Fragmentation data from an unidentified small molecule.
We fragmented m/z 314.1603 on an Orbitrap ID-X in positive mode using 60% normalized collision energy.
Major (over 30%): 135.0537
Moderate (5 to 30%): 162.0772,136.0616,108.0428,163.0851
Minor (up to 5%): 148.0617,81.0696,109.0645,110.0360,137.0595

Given [M+H]+, one obtains M = 314.1603 - 1.0073 = 313.1530 Da.
Elemental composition C16H19N5O2 (-2.7 ppm, RDBE 10), picked from 13 formulas within 5 ppm.
Fragment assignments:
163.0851 C7H9N5+, loss of C9H11O2
162.0772 C7H8N5+, loss of C9H12O2
148.0617 C6H6N5+, loss of C10H14O2
136.0616 C5H6N5+, loss of C11H14O2; protonated adenine
135.0537 C5H5N5+, loss of C11H15O2
Substructure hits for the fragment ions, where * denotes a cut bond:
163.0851 *CCn1cnc2c(N)ncnc21
162.0772 *CCn1cnc2c(N)ncnc21
148.0617 *Cn1cnc2c(N)ncnc21
136.0616 *n1cnc2c(N)ncnc21
Formula C16H19N5O2 - structure CC(C)Oc1ccc(OCCn2cnc3c(N)ncnc32)cc1.
